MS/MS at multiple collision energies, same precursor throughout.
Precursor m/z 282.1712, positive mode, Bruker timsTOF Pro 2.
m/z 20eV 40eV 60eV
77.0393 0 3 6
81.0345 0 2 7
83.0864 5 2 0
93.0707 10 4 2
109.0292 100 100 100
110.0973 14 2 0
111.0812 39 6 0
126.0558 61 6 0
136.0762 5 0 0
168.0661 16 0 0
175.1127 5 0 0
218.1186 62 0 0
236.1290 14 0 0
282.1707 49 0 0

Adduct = [M+H]+
Fragments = 236.1290 C13H18NO3+; 218.1186 C13H16NO2+; 168.0661 C8H10NO3+; 126.0558 C6H8NO2+; 111.0812 C7H11O+; 110.0973 C7H12N+; 109.0292 C6H5O2+
Formula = C15H23NO4
Smiles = CCOC1CC(CO)(NC(=O)c2occc2C)C1(C)C
